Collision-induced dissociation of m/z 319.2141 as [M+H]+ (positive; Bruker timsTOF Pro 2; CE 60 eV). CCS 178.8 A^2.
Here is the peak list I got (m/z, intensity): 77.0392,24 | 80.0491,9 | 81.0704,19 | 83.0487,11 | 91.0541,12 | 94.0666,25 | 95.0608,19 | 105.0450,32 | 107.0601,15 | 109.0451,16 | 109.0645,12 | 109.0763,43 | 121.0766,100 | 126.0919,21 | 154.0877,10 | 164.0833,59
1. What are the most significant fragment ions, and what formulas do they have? 164.0833 C8H10N3O+; 126.0919 C7H12NO+; 121.0766 C7H9N2+; 109.0763 C6H9N2+; 105.0450 C6H5N2+; 95.0608 C5H7N2+; 94.0666 C6H8N+; 77.0392 C6H5+
2. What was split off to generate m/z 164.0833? C9H17NO
3. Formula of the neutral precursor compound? C17H26N4O2
4. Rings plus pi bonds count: 7
5. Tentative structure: Cn1ncc(C2CCC2)c1CNC(=O)N1CCC2CCC(O)C21
